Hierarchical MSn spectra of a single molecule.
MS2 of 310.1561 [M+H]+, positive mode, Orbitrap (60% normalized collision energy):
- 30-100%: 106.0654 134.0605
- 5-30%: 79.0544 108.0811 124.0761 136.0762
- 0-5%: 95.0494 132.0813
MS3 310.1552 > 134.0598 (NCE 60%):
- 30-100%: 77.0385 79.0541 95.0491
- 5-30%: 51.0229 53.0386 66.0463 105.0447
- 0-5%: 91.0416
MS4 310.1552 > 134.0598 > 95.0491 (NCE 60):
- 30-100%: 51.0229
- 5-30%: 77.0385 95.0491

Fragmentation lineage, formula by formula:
C18H20N3O2+ -(C10H12N2O)-> C8H8NO+ -(C2HN)-> C6H7O+
Question: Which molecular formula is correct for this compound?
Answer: C18H19N3O2
Question: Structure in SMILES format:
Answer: Cc1ccc(C(=O)N2Cc3ccccc3CC2C(N)=O)c(C)n1
